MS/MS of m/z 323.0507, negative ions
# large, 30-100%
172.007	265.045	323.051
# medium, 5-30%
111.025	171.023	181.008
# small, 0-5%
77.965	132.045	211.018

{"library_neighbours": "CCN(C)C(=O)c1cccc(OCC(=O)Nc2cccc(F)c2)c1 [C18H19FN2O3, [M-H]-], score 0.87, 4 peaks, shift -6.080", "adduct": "[M-H]-", "neutral_mass": "324.0580", "candidate_formulas": "C14H13FN2O4S (-0.1 ppm), C25H8O (+1.4 ppm), C9H8F4N6O3 (-4.4 ppm), C12H16ClF2N2O2P (-8.1 ppm); 94 CHNOPSFCl formulas within 10 ppm", "formula": "C14H13FN2O4S", "fragments": "211.018 C8H7N2O3S-; 181.008 C7H5N2O2S-; 171.023 C6H7N2O2S-; 111.025 C6H4FO-; 77.965 NO2S-", "smiles": "NS(=O)(=O)c1ccc(NC(=O)COc2ccc(F)cc2)cc1", "instrument": "Bruker timsTOF Pro 2", "collision_energy": "20 eV", "ccs": "175.9"}
